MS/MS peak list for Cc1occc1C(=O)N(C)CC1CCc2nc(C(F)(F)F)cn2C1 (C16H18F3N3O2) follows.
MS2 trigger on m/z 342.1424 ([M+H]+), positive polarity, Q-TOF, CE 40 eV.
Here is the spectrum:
109.029 999
183.074 143
203.080 131
342.143 29
302.130 28
163.067 26
324.132 24
322.136 22
Collision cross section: 171.9
